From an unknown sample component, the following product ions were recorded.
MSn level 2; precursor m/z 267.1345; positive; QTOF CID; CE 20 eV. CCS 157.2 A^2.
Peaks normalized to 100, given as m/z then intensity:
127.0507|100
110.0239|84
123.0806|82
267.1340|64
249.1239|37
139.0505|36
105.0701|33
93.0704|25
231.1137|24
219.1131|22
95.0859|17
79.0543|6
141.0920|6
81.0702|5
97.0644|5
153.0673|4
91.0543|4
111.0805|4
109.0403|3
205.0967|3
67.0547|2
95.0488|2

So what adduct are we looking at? [M+H]+
Formula: C13H18N2O4
Any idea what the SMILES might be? Cc1nc(C(=O)NC2CC(O)C23CCOCC3)co1
